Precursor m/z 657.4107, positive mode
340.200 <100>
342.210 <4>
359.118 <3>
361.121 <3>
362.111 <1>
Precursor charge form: [2M+Na]+. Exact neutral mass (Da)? 317.2103. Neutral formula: C18H27N3O2. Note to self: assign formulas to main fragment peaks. 340.200 C18H27N3NaO2+. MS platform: Bruker timsTOF Pro 2. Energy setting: 20/40/60 eV combined. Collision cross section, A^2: 262.6.
